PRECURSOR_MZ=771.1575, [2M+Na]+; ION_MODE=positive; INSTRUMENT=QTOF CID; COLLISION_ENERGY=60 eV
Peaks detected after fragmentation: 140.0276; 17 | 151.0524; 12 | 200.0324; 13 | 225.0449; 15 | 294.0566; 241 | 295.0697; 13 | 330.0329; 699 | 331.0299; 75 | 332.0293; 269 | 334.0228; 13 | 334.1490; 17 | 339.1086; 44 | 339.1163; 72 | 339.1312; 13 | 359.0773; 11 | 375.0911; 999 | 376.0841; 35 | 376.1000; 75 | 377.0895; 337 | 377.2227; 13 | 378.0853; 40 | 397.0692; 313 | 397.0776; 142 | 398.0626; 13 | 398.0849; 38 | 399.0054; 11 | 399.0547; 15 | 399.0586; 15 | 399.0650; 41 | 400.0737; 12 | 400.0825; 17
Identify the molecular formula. C19H16ClFN2O3. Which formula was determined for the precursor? C38H32Cl2F2N4NaO6+. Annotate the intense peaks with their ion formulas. 330.0329 C17H10ClFNO3+. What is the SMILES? Cc1c(C(=O)Nc2cc(C(=O)N(C)C)ccc2Cl)oc2c(F)cccc12.
